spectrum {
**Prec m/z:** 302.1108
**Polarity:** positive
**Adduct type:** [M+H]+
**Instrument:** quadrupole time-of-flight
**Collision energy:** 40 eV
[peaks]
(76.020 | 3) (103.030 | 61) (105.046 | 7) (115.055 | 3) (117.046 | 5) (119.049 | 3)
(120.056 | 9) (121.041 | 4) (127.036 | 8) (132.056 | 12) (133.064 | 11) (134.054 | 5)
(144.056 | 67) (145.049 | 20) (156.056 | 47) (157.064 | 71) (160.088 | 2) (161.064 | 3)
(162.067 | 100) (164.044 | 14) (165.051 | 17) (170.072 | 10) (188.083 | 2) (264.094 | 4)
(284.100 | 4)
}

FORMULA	C16H13F2N3O
SMILES	N#Cc1ccnc(N2CC(O)CC2c2cc(F)ccc2F)c1
